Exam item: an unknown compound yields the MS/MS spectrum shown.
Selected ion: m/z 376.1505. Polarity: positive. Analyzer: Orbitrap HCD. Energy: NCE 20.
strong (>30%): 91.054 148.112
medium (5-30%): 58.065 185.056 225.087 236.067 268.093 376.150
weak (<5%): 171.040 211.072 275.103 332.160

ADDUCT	[M+H]+
FORMULA	C18H21N3O6
SMILES	COC(=O)c1nc(C(C)(C)NC(=O)OCc2ccccc2)n(C)c(=O)c1O
